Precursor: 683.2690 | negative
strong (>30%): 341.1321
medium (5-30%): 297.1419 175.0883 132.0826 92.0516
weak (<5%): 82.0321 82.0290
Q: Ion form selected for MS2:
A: [2M-H]-
Q: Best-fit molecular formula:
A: C19H19FN2O3
Q: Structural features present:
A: carboxylic acid; lactam; benzene ring; pyridine; aryl fluoride
Q: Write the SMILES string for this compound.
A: O=C(O)C1CCC(=O)N(CCc2ccc(F)cc2)C1c1ccncc1
Q: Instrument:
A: Bruker timsTOF Pro 2
Q: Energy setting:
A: 20/40/60 eV combined
Q: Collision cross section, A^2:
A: 255.0
